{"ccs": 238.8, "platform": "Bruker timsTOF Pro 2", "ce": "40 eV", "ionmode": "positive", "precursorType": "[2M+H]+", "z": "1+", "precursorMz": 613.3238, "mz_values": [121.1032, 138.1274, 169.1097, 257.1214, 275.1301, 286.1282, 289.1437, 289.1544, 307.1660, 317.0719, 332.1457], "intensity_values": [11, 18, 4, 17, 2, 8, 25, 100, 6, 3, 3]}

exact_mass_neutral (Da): 306.1580. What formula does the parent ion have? C32H45N4O8+. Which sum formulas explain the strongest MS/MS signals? 307.1660 C16H23N2O4+; 289.1544 C16H21N2O3+; 138.1274 C9H16N+. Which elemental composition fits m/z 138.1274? C9H16N+. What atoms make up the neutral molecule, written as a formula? C16H22N2O4. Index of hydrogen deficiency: 7. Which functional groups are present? ester; amide; alcohol; methoxy; piperidine. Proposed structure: COC(=O)c1ccc(C(=O)N2CCC3(O)CCCCC3C2)[nH]1.
